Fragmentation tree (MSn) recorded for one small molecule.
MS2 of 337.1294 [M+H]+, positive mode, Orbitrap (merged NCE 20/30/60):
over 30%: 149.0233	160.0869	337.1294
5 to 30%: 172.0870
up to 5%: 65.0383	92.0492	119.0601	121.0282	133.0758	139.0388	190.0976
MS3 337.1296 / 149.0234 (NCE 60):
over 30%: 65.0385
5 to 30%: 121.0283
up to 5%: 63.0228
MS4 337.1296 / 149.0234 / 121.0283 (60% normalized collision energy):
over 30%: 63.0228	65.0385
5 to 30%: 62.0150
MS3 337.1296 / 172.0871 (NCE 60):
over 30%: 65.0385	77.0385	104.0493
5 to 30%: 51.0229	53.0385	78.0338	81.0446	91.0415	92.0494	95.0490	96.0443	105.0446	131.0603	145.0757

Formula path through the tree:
C18H17N4O3+, minus C10H12N4 gives C8H5O3+, minus CO gives C7H5O2+
C18H17N4O3+, minus C8H7NO3 gives C10H10N3+
Give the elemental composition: C18H16N4O3. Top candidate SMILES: c1cc2c(cc1C(=O)N1CCc3c(cnc4cc(C)nn34)C1)OCO2.
